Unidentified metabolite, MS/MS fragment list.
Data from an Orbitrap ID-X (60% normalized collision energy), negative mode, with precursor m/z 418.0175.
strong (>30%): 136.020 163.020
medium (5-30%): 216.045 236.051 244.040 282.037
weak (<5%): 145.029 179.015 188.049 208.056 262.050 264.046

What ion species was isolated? [M-H]-. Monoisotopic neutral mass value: 419.0251. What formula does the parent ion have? C17H9F5NO4S-. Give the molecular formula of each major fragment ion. 282.037 C16H6F2NO2-; 163.020 C9H4FO2-; 136.020 C7H3FNO-. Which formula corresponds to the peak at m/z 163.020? C9H4FO2-. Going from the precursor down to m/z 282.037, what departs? CH3F3O2S. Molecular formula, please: C17H10F5NO4S. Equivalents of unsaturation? 11. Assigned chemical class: Ethers. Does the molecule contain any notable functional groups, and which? alcohol, nitrile, benzene ring, aryl fluoride. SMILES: c1c(F)cc(Oc2ccc(S(=O)(=O)C(F)F)c3c2CC(F)(F)C3O)cc1C#N. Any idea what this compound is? (Rac)-PT2399.
